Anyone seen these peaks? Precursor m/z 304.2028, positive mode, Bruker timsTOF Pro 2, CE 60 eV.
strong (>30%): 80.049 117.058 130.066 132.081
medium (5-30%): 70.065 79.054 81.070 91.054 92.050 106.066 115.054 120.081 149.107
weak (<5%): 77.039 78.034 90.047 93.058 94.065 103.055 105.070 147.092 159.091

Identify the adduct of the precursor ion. [M+H]+
Calc. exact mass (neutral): 303.1947
What's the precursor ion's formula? C17H26N3O2+
Fragment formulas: 132.081 C9H10N+; 130.066 C9H8N+; 117.058 C8H7N+
Give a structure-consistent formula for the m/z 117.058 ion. C8H7N+
Which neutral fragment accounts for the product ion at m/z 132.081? C8H16N2O2
Informative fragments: 70.065 = pyrrolinium (proline/pyrrolidine immonium)
Top-ranked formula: C17H25N3O2
Count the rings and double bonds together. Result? 7
Does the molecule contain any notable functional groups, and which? amide, pyridine, pyrrolidine
Which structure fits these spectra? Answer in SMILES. CC(C)CCC(=O)NCC(=O)N1CCCC1c1cccnc1
Known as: 4-methyl-N-{2-oxo-2-[2-(pyridin-3-yl)pyrrolidin-1-yl]ethyl}pentanamide
